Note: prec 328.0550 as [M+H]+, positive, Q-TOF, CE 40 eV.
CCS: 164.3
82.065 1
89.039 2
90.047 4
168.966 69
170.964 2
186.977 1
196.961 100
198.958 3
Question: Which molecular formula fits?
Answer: C14H18BrNO3
Question: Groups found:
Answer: amide, alcohol, methoxy, benzene ring, pyrrolidine, aryl bromide
Question: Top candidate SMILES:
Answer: COC1CC(CO)N(C(=O)c2cc(Br)ccc2C)C1
Question: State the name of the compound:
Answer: [(2S,4R)-1-(5-bromo-2-methylbenzoyl)-4-methoxypyrrolidin-2-yl]methanol
